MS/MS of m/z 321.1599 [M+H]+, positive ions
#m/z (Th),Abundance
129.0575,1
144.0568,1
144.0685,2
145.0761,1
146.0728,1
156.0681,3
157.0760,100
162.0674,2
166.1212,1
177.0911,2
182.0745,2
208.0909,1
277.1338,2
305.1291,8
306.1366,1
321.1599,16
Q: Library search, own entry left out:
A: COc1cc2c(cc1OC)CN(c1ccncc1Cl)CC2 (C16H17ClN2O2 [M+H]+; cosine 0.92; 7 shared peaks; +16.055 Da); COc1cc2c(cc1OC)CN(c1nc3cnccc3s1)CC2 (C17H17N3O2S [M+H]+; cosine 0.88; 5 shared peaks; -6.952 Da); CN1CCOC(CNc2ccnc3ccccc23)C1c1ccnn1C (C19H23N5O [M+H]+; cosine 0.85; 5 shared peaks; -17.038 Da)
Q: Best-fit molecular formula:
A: C20H20N2O2
Q: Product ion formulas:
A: 305.1291 C19H17N2O2+; 157.0760 C10H9N2+
Q: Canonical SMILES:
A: O(C)c1cc2c(cc1OC)CCN(c1ccnc3ccccc13)C2
Q: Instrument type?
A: Orbitrap ID-X
Q: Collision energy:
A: 45% (normalized)
